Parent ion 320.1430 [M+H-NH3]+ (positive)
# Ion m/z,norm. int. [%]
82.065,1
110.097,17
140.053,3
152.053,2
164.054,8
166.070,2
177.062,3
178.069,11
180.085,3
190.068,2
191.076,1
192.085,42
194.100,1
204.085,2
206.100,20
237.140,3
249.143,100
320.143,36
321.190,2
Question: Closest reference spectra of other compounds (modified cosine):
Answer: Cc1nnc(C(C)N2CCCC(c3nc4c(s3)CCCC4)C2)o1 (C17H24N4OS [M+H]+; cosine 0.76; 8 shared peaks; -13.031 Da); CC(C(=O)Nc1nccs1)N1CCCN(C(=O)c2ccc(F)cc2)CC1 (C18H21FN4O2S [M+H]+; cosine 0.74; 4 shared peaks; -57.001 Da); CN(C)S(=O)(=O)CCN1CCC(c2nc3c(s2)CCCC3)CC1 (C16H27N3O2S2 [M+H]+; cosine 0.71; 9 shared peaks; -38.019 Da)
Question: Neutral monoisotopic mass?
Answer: 336.1620
Question: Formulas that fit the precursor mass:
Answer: C16H24N4O2S (+0.8 ppm), C15H26ClFN2O3 (+2.0 ppm), C11H24F4N4OS (+4.7 ppm), C16H21FN4O3 (+7.4 ppm), C19H26FO2P (-9.4 ppm); 44 CHNOPSFCl formulas within 10 ppm
Question: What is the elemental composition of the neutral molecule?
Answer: C16H24N4O2S
Question: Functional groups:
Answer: amide, imide, tertiary amine, urea, piperidine, thiazole
Question: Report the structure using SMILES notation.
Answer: C1(c2nc3c(s2)CCCC3)CCN(C(C)C(=O)NC(N)=O)CC1
Question: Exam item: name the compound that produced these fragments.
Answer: {2-[4-(4,5,6,7-tetrahydro-1,3-benzothiazol-2-yl)piperidin-1-yl]propanoyl}urea
Question: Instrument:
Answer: Bruker timsTOF Pro 2
Question: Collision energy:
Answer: stepped 20/40/60 eV
Question: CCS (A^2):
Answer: 172.1
